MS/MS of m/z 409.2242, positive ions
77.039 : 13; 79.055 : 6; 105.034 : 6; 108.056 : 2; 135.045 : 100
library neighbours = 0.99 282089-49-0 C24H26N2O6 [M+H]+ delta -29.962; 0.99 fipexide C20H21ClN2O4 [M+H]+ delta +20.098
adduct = [M+H]+
formula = C23H28N4O3
fragments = 135.045 C8H7O2+, 105.034 C7H5O+, 79.055 C6H7+, 77.039 C6H5+
diagnostic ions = 135.045 = methylenedioxybenzyl or methoxybenzoyl; 77.039 = phenyl
rdbe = 12
smiles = O=C(C1CCN(c2ncccn2)CC1)N(Cc1ccc2c(c1)OCO2)C1CCCC1
instrument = Bruker timsTOF Pro 2
collision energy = 60 eV
ccs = 190.0
